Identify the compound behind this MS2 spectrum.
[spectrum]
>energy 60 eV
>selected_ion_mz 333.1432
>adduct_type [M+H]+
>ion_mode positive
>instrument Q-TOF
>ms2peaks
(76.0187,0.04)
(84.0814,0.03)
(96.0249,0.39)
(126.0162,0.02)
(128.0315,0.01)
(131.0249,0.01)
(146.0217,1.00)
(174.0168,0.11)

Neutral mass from [M+H]+: 333.1432 - 1.0073 = 332.1359 Da.
Elemental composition C15H19F3N2O3 (+3.5 ppm, RDBE 6), picked from 62 formulas within 10 ppm.
Assigned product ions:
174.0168 C7H3F3NO+, loss of C8H17NO2
146.0217 C6H3F3N+, loss of C9H17NO3
76.0187 C5H2N+, loss of C10H18F3NO3
Rough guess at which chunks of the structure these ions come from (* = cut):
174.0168 *C(=O)c1cccnc1C(F)(F)F
146.0217 *c1cccnc1C(F)(F)F
76.0187 *c1cccnc1*
Taken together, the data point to COCC1CN(C(=O)c2cccnc2C(F)(F)F)CC(C)(C)O1 (C15H19F3N2O3).
